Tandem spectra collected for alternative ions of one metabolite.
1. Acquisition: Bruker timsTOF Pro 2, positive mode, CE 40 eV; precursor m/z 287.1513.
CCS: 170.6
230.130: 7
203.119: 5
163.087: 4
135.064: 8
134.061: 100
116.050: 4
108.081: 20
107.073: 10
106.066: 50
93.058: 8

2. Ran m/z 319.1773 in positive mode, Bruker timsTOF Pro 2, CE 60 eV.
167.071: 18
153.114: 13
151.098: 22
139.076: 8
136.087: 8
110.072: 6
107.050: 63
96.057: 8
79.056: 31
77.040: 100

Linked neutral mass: 318.1702 from 287.1513 as [M+H-CH3OH]+; 318.1700 from 319.1773 as [M+H]+
{"formula": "C16H22N4O3", "fragments": "from the [M+H]+ precursor, 167.071 C9H11O3+, 151.098 C7H11N4+, 107.050 C7H7O+, 79.056 C6H7+, 77.040 C6H5+", "smiles": "COC(=O)c1oc(C(C)N2CCC(c3nnc[nH]3)CC2)cc1C"}
